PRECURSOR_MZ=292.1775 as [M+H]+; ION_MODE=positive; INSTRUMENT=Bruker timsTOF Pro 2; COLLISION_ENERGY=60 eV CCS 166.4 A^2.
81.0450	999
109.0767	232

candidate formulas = C14H21N5O2 (+2.4 ppm), C12H26N3O3P (-3.3 ppm), C14H29NOS2 (+4.0 ppm); 9 CHNOPSFCl formulas within 10 ppm
formula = C14H21N5O2
fragments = 109.0767 C6H9N2+, 81.0450 C4H5N2+
rdbe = 7
groups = secondary amine; pyrazole
smiles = CCn1nccc1CNCC1CCC(c2nc(C)no2)O1
